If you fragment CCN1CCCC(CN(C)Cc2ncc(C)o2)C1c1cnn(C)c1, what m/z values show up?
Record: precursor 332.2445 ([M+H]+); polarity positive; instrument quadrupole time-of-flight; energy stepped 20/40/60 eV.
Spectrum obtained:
MZ           height
96.0452      1.00
139.0877     0.88
206.1659     0.07
332.2449     0.09
